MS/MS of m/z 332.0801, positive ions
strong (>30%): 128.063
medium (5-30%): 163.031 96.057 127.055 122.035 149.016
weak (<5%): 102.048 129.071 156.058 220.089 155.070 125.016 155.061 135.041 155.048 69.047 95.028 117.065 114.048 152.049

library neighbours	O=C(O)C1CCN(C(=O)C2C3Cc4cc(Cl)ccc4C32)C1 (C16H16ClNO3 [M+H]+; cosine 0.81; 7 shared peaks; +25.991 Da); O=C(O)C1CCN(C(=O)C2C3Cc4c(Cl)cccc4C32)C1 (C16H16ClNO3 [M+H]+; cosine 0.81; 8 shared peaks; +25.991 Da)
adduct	[M+H]+
candidate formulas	C16H14ClN3O3 (+1.4 ppm), C9H16F2N3O6P (-5.0 ppm), C22H9N3O (-5.3 ppm), C19H10FN3O2 (-8.7 ppm); 73 CHNOPSFCl formulas within 10 ppm
formula	C16H14ClN3O3
fragments	163.031 C10H8Cl+; 149.016 C9H6Cl+; 129.071 C10H9+; 128.063 C10H8+; 127.055 C10H7+; 122.035 C5H4N3O+; 102.048 C8H6+; 96.057 C4H6N3+
diagnostic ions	125.016 = chlorobenzyl
groups	carboxylic acid, amide, benzene ring, pyrazole, aryl chloride
smiles	O=C(O)Cn1ccc(NC(=O)C2C3Cc4cc(Cl)ccc4C32)n1
instrument	Bruker timsTOF Pro 2
collision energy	60 eV
ccs	241.5
